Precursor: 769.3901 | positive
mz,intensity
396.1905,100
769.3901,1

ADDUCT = [2M+Na]+
FORMULA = C20H27N3O4
FRAGMENTS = 396.1905 C20H27N3NaO4+
INSTRUMENT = Bruker timsTOF Pro 2
COLLISION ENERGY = 20 eV
CCS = 263.7
